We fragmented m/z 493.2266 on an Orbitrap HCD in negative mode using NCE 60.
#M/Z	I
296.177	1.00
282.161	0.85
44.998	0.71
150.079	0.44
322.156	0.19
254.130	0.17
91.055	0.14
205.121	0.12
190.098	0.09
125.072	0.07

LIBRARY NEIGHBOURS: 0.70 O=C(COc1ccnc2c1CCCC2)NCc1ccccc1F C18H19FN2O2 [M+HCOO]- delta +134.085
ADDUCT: [M+HCOO]-
CANDIDATE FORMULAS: C25H36O5S (+0.1 ppm), C26H29FN4O2 (+2.1 ppm), C16H36ClF2N6O2P (-2.2 ppm), C20H31F3N4O4 (-3.0 ppm); 69 CHNOPSFCl formulas within 5 ppm
FORMULA: C26H29FN4O2
FRAGMENTS: 296.177 C18H22N3O-; 282.161 C17H20N3O-; 150.079 C8H10N2O-
SMILES: CC(C)c1nc2c(c(=O)n1CC(=O)NCc1ccc(F)cc1)CCN(Cc1ccccc1)C2
